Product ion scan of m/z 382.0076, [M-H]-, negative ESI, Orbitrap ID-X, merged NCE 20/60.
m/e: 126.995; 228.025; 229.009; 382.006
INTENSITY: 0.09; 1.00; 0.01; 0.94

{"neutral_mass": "383.0148", "candidate_formulas": "C15H8ClF6NO2 (+0.3 ppm), C15H17Cl2F2NS2 (+0.3 ppm), C14H9ClF2N5O2P (-0.4 ppm), C11HF4N9O3 (+2.7 ppm), C11H10FNO13 (+3.3 ppm); 90 CHNOPSFCl formulas within 5 ppm", "formula": "C15H8ClF6NO2", "precursor_ion": "C15H7ClF6NO2-", "class": "Benzenoids > Benzene and substituted derivatives > Anilides", "smiles": "FC(F)(F)c1cc(NC(=O)c2cc(Cl)ccc2O)cc(C(F)(F)F)c1"}
